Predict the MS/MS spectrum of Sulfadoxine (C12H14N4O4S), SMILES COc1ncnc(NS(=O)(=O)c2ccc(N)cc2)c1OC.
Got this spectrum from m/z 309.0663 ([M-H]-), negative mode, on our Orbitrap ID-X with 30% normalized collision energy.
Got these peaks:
dominant [30-100%] at m/z 215.0570, 230.0804, 279.0187 [C10H7N4O4S-], 294.0421 [C11H10N4O4S-], 309.0656 [C12H13N4O4S-].
intermediate [5-30%] at m/z 138.0308 [C5H4N3O2-], 156.0126 [C6H6NO2S-], 197.0021, 229.0726, 251.0238 [C9H7N4O3S-].
